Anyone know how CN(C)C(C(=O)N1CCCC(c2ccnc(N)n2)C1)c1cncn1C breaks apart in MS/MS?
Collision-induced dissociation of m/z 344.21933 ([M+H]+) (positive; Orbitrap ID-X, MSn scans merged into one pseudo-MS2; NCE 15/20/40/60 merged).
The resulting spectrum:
TALL: 299.16144 [C15H19N6O+]
MEDIUM: 95.06032 [C5H7N2+], 122.07122 [C6H8N3+], 123.05521 [C6H7N2O+], 150.10254 [C8H12N3+], 162.10263 [C9H12N3+], 177.11354 [C9H13N4+], 216.12449 [C11H14N5+], 228.12456 [C12H14N5+], 271.16662 [C14H19N6+], 344.21918 [C17H26N7O+]
SHORT: 83.06030 [C4H7N2+], 148.08689 [C8H10N3+], 175.09787 [C9H11N4+], 187.09789 [C10H11N4+], 258.13491
